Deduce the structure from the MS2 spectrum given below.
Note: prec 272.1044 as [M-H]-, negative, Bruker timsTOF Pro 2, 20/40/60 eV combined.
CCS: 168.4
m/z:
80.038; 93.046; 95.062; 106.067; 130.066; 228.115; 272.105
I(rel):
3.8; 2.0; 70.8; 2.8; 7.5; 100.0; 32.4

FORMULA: C14H15N3O3
SMILES: c1(C(=O)Nc2ccc(C)c(C(=O)O)c2)cc(CC)[nH]n1
